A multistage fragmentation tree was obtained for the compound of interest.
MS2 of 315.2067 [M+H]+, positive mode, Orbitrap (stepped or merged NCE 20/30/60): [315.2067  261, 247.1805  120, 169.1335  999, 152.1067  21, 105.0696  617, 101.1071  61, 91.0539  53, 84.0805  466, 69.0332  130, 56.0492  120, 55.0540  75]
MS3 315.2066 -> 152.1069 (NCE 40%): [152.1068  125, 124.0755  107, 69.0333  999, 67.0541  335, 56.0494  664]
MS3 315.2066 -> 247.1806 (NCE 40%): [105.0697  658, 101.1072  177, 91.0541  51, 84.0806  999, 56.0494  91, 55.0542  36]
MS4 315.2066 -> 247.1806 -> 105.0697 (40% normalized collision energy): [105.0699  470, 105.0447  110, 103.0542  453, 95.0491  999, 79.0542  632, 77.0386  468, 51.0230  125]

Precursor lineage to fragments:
C19H27N2O2+ -(C10H13NO)-> C9H14NO+
C19H27N2O2+ -(C4H4O)-> C15H23N2O+ -(C7H14N2O)-> C8H9+
Q: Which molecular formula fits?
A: C19H26N2O2
Q: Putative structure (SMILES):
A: CC(CC(=O)N1CCC(NC(=O)C2CC2)CC1)c1ccccc1
